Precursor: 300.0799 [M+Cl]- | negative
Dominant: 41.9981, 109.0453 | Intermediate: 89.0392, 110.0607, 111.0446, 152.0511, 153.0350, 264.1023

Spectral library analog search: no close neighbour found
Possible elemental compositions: C9H17ClFN5O (-0.3 ppm), C9H16F5NO2 (+1.4 ppm), C14H16FNO3 (-3.5 ppm); 11 CHNOPSFCl formulas within 5 ppm
State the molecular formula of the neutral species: C14H16FNO3
Connectivity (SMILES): c1(F)ccc(C)c(C(=O)NC2CCC(C(=O)O)C2)c1
Which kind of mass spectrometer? Orbitrap ID-X
CE: NCE 60
